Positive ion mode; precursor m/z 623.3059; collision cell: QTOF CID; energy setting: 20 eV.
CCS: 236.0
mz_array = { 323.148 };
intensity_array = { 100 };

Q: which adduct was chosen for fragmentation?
[2M+Na]+
Monoisotopic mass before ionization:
300.1586
Deduce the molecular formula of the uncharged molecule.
C16H20N4O2
Annotated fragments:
323.148 C16H20N4NaO2+
